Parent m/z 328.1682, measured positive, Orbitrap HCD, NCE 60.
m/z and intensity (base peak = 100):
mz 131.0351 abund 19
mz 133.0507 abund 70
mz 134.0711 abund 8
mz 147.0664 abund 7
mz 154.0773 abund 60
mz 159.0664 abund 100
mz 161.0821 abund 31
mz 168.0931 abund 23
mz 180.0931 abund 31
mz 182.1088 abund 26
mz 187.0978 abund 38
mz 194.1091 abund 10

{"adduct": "[M+H]+", "precursor_ion": "C16H19FN7+", "fragments": "187.0978 C10H11N4+; 182.1088 C9H13FN3+; 180.0931 C9H11FN3+; 168.0931 C8H11FN3+; 161.0821 C8H9N4+; 159.0664 C8H7N4+; 154.0773 C7H9FN3+; 133.0507 C6H5N4+", "formula": "C16H18FN7", "rdbe": "11", "name": "2-[4-(6-ethyl-5-fluoropyrimidin-4-yl)-1,4-diazepan-1-yl]pyrimidine-4-carbonitrile", "smiles": "CCc1ncnc(N2CCCN(c3nccc(C#N)n3)CC2)c1F"}
